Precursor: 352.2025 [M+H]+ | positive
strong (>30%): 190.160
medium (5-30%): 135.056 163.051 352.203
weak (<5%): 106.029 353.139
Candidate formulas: C14H25N9S (-0.4 ppm), C21H25N3O2 (+1.6 ppm), C10H25N9O5 (-7.5 ppm), C19H24F3N3 (+8.5 ppm), C26H25N (-9.9 ppm); 34 CHNOPSFCl formulas within 10 ppm. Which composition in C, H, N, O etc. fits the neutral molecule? C21H25N3O2. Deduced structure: CC(C)(C)c1ccc2c(c1)CCCN2C(=O)CNC(=O)c1cccnc1. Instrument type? Bruker timsTOF Pro 2. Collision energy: 20 eV. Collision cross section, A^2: 207.0.
